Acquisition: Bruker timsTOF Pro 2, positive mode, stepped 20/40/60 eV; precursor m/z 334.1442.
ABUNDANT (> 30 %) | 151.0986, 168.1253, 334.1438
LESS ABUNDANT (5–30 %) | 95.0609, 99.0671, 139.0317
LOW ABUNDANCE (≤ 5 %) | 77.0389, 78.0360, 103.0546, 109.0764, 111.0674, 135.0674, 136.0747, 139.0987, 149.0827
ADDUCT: [M+H]+
NEUTRAL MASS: 333.1356
PRECURSOR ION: C16H21ClN5O+
FRAGMENTS: 168.1253 C7H14N5+; 151.0986 C7H11N4+; 139.0987 C6H11N4+; 139.0317 C8H8Cl+; 111.0674 C4H7N4+; 103.0546 C8H7+; 99.0671 C3H7N4+
FORMULA: C16H20ClN5O
RDBE: 9
SMILES: Cn1nc(C2CCCN2C(=O)Cc2cccc(C)c2Cl)nc1N
